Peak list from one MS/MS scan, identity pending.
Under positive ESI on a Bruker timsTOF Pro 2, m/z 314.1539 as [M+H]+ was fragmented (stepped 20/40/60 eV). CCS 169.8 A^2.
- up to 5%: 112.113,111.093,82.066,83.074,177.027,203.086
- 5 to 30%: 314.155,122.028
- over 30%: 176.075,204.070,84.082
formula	C14H23N3O3S
smiles	C(=O)(NCC1(C#N)CCC1)C1CCCN(S(=O)(=O)CC)C1
